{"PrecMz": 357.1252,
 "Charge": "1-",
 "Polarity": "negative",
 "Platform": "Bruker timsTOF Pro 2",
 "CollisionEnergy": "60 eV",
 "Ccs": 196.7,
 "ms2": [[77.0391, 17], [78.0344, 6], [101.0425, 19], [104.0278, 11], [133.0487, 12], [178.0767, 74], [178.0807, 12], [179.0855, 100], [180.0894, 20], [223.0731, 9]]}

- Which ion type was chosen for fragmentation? [M-H]-
- what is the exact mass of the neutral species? 358.1317
- Molecular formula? C22H18N2O3
- Assign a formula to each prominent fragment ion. 178.0807 C14H10-; 101.0425 C8H5-; 77.0391 C6H5-
- Translate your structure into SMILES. O=C(NCc1ccccn1)c1ccc2c(c1)CC(c1ccccc1)OC2=O
